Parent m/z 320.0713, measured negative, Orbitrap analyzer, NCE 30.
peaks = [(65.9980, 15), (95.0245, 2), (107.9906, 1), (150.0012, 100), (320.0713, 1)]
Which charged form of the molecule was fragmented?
[M-H]-
Candidate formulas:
C14H15N3O4S (+0.8 ppm), C9H18F2NO7P (-1.0 ppm), C7H12F5N7S (-2.9 ppm); 40 CHNOPSFCl formulas within 5 ppm
Anyone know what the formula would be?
C14H15N3O4S
Write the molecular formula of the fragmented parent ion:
C14H14N3O4S-
Structural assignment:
NC(=O)C1(O)CCN(C(=O)c2cc(-c3cccs3)on2)CC1
